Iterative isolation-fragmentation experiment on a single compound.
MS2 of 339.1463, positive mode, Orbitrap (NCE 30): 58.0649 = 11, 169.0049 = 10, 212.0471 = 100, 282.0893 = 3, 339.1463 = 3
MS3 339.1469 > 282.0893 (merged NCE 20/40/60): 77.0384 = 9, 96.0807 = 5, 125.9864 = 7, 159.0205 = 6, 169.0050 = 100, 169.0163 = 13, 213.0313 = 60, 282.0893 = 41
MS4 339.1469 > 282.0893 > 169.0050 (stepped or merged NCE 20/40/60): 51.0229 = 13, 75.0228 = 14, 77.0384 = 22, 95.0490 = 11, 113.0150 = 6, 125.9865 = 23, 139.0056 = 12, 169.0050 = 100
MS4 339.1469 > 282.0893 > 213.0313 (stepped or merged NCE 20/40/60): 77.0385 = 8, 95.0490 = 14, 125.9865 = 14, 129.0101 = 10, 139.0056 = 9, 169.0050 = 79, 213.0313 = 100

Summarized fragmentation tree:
C17H24ClN2O3+ -(C3H7N)-> C14H17ClNO3+ -(C6H11NO)-> C8H6ClO2+
C17H24ClN2O3+ -(C3H7N)-> C14H17ClNO3+ -(C4H7N)-> C10H10ClO3+
{"adduct": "[M+H]+", "formula": "C17H23ClN2O3", "smiles": "CCN1CCC2(CC1)OCCN2C(=O)c1ccc(OC)c(Cl)c1", "name": "4-(3-chloro-4-methoxybenzoyl)-8-ethyl-1-oxa-4,8-diazaspiro[4.5]decane"}
